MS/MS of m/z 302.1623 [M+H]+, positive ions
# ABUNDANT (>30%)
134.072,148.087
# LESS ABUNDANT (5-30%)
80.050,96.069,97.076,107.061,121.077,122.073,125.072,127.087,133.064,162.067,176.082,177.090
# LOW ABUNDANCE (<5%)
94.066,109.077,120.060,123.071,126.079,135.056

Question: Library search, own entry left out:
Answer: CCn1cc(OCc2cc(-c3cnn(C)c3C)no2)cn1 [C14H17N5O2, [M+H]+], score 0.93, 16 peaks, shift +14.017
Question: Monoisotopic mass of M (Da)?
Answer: 301.1539
Question: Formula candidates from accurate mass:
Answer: C10H22F3N5S (+0.7 ppm), C15H19N5O2 (+3.8 ppm), C10H25FN3O4P (-5.5 ppm), C10H19F4N5O (+8.1 ppm), C14H23NO6 (+8.3 ppm); 22 CHNOPSFCl formulas within 10 ppm
Question: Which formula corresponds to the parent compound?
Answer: C15H19N5O2
Question: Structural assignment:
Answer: Cc1nn(C)c(C)c1OCc1cc(-c2cnn(C)c2C)no1
Question: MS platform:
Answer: Bruker timsTOF Pro 2
Question: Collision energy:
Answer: 40 eV
